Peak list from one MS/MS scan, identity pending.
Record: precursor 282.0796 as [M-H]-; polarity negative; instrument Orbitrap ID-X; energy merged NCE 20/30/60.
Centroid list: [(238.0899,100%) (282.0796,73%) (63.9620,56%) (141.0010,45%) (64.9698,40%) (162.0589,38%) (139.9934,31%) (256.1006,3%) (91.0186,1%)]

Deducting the [M-H]- adduct from the precursor gives 282.0796 + 1.0073 = 283.0869 Da.
The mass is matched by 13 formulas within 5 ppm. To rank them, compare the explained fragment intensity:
C13H17NO4S -3.4 ppm, 99%
C7H18N5O3PS +0.3 ppm, 67%
C8H18ClN5O2S -0.3 ppm, 67%
C11H11F2N5O2 -4.3 ppm, 44%
C14H10FN5O -0.2 ppm, 13%
The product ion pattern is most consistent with C13H17NO4S (mass error -3.4 ppm, RDBE 6).
Observed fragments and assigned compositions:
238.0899 C12H16NO2S-, loss of carbon dioxide (CO2)
162.0589 C6H12NO2S-, loss of C7H4O2
141.0010 C6H5O2S-, loss of C7H11NO2
139.9934 C6H4O2S-, loss of C7H12NO2
64.9698 HO2S-, loss of C13H15NO2
63.9620 O2S-, loss of C13H16NO2
Rough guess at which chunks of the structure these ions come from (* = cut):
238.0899 *c1ccc(S(=O)(=O)N2CCC(C)CC2)cc1
162.0589 *S(=O)(=O)N1CCC(C)CC1
141.0010 *c1ccc(S(*)(=O)=O)cc1
139.9934 *c1ccc(S(*)(=O)=O)cc1
Formula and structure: C13H17NO4S; O=S(=O)(c1ccc(C(=O)O)cc1)N1CCC(C)CC1
